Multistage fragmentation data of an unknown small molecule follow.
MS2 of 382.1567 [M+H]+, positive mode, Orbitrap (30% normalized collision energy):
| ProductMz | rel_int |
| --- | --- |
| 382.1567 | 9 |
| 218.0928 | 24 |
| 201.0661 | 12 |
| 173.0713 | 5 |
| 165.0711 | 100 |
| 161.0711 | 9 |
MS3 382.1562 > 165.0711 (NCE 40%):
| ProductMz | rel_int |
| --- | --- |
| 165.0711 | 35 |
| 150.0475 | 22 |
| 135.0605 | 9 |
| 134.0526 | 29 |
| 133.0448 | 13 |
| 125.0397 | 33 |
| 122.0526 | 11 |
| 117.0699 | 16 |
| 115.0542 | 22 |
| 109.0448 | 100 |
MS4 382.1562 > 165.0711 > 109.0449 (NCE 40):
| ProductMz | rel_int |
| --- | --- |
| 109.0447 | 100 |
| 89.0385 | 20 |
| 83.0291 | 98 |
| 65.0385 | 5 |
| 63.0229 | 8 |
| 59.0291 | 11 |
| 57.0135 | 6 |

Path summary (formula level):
C21H21FN3O3+ -(C11H11N3O2)-> C10H10FO+ -(C3H4O)-> C7H6F+
FORMULA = C21H20FN3O3
SMILES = COc1cc2c(cc1F)CCC2NC(=O)Cn1c(C)nc2ccccc2c1=O
